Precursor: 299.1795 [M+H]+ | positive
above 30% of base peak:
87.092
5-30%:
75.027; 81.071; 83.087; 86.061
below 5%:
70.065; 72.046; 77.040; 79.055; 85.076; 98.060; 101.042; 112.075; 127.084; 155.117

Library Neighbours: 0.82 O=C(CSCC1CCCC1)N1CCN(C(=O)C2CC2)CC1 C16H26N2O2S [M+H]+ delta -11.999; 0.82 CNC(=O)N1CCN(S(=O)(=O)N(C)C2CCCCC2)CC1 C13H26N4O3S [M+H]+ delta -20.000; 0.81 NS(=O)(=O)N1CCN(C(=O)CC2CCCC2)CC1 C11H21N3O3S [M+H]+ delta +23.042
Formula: C15H26N2O2S
Fragments: 87.092 C4H11N2+, 86.061 C4H8NO+, 83.087 C6H11+, 81.071 C6H9+, 75.027 C3H7S+
Smiles: C1(CSC(C)C(=O)N2CCN(C(C)=O)CC2)CCCC1
Instrument: Bruker timsTOF Pro 2
Collision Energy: 60 eV
Ccs: 173.3
